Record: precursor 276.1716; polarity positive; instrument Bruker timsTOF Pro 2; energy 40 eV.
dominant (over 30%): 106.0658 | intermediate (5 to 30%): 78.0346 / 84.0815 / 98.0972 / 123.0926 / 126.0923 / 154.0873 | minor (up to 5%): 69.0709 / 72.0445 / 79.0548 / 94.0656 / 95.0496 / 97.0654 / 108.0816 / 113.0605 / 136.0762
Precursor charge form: [M+H]+. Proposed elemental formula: C15H21N3O2. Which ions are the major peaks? 154.0873 C8H12NO2+, 126.0923 C7H12NO+, 123.0926 C7H11N2+, 106.0658 C7H8N+, 84.0815 C5H10N+. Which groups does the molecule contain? amide; lactam; pyridine. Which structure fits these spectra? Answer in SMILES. CN1CCCCC(C(=O)NCCc2ccccn2)C1=O.
